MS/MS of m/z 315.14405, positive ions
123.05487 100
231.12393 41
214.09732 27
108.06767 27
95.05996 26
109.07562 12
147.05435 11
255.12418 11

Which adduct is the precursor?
[M+H]+
Exact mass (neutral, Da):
314.1379
Formula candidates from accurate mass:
C13H22ClF3N2O (-1.6 ppm), C9H23FN6OS2 (+2.8 ppm), C16H18N4O3 (-3.6 ppm), C8H20ClFN8O2 (-4.5 ppm); 21 CHNOPSFCl formulas within 5 ppm
Formula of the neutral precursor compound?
C16H18N4O3
Present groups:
amide, aniline nitrogen, benzene ring
Translate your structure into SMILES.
CC(=O)Nc1ccc(Oc2ccc(NC(C)=O)c(N)c2)cc1N
MS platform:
Orbitrap ID-X
Energy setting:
60% (normalized)
